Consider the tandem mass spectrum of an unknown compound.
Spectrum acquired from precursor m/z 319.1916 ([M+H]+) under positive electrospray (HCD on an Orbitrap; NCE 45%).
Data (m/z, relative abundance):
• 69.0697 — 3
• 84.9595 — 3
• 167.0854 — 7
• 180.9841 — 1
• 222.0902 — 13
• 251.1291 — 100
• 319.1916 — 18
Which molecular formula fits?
C20H22N4
Structure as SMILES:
CCCc1cc(NC2CCCC2)n2c(nc3ccccc32)c1C#N
